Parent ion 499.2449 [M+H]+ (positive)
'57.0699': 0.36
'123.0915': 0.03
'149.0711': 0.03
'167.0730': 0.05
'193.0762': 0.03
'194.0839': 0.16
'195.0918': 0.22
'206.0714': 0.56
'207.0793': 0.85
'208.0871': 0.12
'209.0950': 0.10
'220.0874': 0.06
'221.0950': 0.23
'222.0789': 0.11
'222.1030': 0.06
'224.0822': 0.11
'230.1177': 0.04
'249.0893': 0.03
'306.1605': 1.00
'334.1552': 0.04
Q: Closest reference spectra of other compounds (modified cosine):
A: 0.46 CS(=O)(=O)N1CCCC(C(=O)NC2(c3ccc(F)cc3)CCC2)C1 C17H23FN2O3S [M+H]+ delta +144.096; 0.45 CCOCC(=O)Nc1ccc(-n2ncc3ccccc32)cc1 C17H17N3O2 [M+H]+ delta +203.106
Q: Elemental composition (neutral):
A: C28H30N6O3
Q: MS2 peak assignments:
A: 306.1605 C19H20N3O+; 224.0822 C13H10N3O+; 222.0789 C14H10N2O+; 208.0871 C13H10N3+; 206.0714 C13H8N3+; 195.0918 C13H11N2+; 194.0839 C13H10N2+; 57.0699 C4H9+
Q: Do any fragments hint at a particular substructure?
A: 57.0699 = butyl cation
Q: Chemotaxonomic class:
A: Organoheterocyclic compounds > Benzodiazepines > 1,4-benzodiazepines
Q: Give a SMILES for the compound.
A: N(C(=O)NC1N=C(c2ccccn2)c2ccccc2N(CC(=O)C(C)(C)C)C1=O)c1cccc(NC)c1
Q: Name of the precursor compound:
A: Sograzepide
Q: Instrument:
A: Orbitrap ID-X
Q: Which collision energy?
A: NCE 60
